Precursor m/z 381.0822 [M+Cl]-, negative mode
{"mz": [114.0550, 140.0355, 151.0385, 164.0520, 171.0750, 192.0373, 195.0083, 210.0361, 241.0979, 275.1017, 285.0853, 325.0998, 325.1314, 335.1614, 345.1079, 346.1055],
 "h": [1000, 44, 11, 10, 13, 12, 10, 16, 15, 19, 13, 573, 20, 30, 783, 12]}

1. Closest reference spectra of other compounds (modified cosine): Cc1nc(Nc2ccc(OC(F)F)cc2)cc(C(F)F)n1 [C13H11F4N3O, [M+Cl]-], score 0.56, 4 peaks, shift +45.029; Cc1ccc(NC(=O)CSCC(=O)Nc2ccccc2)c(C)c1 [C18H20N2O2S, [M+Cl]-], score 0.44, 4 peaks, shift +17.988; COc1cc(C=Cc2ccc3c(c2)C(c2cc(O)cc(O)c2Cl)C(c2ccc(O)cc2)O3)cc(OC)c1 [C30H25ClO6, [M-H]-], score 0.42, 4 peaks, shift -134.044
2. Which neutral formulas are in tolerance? C20H20ClFO2 (-2.3 ppm), C12H26O7S2 (+2.3 ppm), C15H17F3N2O4 (-3.6 ppm); 89 CHNOPSFCl formulas within 10 ppm
3. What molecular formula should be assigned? C15H17F3N2O4
4. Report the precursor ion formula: C15H17ClF3N2O4-
5. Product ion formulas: 345.1079 C15H16F3N2O4-, 325.0998 C15H15F2N2O4-, 114.0550 C5H8NO2-
6. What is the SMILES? COc1ccc(C(NC(=O)NC2CC(C(=O)O)C2)C(F)(F)F)cc1
7. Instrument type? Bruker timsTOF Pro 2
8. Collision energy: stepped 20/40/60 eV
9. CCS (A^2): 187.4
